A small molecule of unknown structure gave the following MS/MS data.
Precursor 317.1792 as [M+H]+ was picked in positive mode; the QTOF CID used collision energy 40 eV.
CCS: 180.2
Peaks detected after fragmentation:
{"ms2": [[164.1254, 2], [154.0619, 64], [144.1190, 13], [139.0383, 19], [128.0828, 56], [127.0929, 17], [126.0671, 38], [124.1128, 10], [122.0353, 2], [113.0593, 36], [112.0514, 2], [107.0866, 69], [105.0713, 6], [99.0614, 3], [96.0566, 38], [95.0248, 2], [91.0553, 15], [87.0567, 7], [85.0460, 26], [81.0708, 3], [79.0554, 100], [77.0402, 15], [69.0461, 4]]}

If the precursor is [M+H]+, then M = 317.1792 - 1.0073 = 316.1719 Da.
Candidates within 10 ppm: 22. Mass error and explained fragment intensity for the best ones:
C14H22F2N4O2 +2.7 ppm, 100%
C16H28O4S +3.5 ppm, 85%
C14H25FN4OS -4.4 ppm, 85%
C13H24N4O5 -8.7 ppm, 88%
No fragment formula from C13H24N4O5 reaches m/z 85.0460, yet C14H22F2N4O2 explains it as C5H6F+.
Best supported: C14H22F2N4O2, mass error +2.7 ppm, RDBE 5.
Here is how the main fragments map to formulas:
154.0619 C6H8N3O2+, loss of C8H15F2N
139.0383 C5H5N3O2+, loss of C9H18F2N
128.0828 C5H10N3O+, loss of C9H13F2NO
127.0929 C8H12F+, loss of C6H11FN4O2
85.0460 C5H6F+, loss of C9H17FN4O2
Fragments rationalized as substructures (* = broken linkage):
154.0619 *C(=O)Nc1cn(C)nc1OC
128.0828 *Nc1cn(C)nc1OC
On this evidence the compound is 1-[2-(4,4-difluorocyclohexyl)ethyl]-3-(3-methoxy-1-methyl-1H-pyrazol-4-yl)urea (C14H22F2N4O2), SMILES FC1(F)CCC(CCNC(=O)Nc2cn(C)nc2OC)CC1.
